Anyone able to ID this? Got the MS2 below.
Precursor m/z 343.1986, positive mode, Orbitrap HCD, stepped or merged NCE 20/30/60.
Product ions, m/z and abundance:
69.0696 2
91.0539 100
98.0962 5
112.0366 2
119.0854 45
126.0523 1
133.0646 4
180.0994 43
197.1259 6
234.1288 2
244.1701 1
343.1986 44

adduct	[M+H]+
formula	C18H25F3N2O
groups	amide, tertiary amine, benzene ring, piperidine, trifluoromethyl
smiles	CCC(C(=O)NCC1CCN(CC(F)(F)F)CC1)c1ccccc1
